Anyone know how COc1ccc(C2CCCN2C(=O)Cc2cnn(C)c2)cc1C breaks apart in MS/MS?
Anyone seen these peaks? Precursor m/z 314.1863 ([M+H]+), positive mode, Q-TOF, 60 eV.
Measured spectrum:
[
70.065		280
91.055		271
95.061		999
105.070		388
115.055		245
117.070		396
128.062		333
129.070		300
135.081		247
145.065		810
159.081		225
160.088		352
]
